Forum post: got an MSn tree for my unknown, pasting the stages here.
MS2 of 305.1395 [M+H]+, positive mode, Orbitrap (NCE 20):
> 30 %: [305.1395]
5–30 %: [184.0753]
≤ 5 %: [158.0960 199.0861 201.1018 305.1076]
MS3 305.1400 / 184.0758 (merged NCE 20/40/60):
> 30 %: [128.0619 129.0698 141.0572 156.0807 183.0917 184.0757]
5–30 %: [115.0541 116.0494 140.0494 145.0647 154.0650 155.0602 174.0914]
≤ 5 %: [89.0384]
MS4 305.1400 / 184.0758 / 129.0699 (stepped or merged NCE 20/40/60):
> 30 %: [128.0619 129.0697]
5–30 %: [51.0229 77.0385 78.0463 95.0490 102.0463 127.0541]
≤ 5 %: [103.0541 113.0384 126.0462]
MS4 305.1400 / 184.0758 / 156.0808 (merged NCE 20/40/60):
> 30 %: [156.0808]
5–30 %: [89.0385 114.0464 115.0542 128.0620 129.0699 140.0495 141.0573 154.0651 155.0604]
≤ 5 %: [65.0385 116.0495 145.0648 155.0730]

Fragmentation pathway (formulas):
C18H17N4O+, minus C6H7N3 gives C12H10NO+, minus C2HNO gives C10H9+
C18H17N4O+, minus C6H7N3 gives C12H10NO+, minus CO gives C11H10N+
Molecular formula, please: C18H16N4O
In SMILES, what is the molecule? c1cc(C)cc2cc(C(=O)NN=Cc3cccnc3)c(C)nc12
Structure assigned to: 2,6-dimethyl-N'-(3-pyridinylmethylene)-3-quinolinecarbohydrazide
